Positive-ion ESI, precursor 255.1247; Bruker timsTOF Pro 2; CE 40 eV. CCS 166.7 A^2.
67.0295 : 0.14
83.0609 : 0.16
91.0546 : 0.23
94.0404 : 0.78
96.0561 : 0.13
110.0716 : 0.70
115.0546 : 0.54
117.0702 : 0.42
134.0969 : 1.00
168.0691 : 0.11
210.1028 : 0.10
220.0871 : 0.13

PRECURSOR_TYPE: [M+H]+. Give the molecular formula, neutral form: C14H14N4O. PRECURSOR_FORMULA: C14H15N4O+. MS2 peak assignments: 220.0871 C14H10N3+, 210.1028 C13H12N3+, 134.0969 C9H12N+, 117.0702 C9H9+, 115.0546 C9H7+, 96.0561 C4H6N3+, 94.0404 C4H4N3+, 91.0546 C7H7+. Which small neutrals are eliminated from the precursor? CH3NO (formamide (or NH3 + CO)) to 210.1028. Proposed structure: Nc1nccnc1C(=O)NC1(c2ccccc2)CC1.
